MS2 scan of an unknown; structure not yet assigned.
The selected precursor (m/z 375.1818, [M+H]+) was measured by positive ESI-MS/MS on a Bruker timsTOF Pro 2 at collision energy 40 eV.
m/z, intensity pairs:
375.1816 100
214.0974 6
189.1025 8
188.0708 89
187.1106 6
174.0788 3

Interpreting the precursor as [M+H]+ gives M = 375.1818 - 1.0073, i.e. 374.1745 Da.
79 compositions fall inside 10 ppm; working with C22H22N4O2 (+0.7 ppm; RDBE 14).
Taking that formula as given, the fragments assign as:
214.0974 C12H12N3O+, loss of C10H11NO
188.0708 C11H10NO2+, loss of C11H13N3
174.0788 C10H10N2O+, loss of C12H13N2O
Q: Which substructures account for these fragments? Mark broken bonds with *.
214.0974 *C(=O)Nc1ccc2nc(N(C)C)ccc2c1
188.0708 *C(=O)c1ccc2c(c1)CCC(=O)N2C
The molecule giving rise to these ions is c1(N(C)C)ccc2cc(NC(=O)c3ccc4c(c3)CCC(=O)N4C)ccc2n1 (C22H22N4O2).
